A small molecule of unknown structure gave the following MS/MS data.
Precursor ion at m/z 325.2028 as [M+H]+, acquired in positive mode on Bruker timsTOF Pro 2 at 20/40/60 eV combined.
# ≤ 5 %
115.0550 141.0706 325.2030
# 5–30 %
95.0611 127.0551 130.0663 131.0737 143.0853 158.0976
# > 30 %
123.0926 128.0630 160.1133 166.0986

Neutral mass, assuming [M+H]+: 325.2028 - 1.0073 = 324.1955 Da.
25 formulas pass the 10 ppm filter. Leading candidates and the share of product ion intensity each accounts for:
C19H24N4O +1.6 ppm, 93%
C16H25FN4O2 -1.9 ppm, 89%
C16H28N4OS -8.8 ppm, 89%
With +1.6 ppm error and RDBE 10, C19H24N4O fits the fragments better than the alternatives.
What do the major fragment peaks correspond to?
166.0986 C8H12N3O+, loss of C11H13N
160.1133 C11H14N+, loss of C8H11N3O
158.0976 C11H12N+, loss of C8H13N3O
143.0853 C11H11+, loss of C8H14N4O
128.0630 C10H8+, loss of C9H17N4O
123.0926 C7H11N2+, loss of C12H14N2O
95.0611 C5H7N2+, loss of C14H18N2O
Substructures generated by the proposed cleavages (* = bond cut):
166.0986 *C(=O)NC(C)Cc1cc(C)[nH]n1
160.1133 *N1Cc2ccccc2C2(CC2)C1
158.0976 *N1Cc2ccccc2C2(CC2)C1
143.0853 *Cc1ccccc1C1(C*)CC1
ID: Cc1cc(CC(C)NC(=O)N2Cc3ccccc3C3(CC3)C2)n[nH]1  FORMULA: C19H24N4O
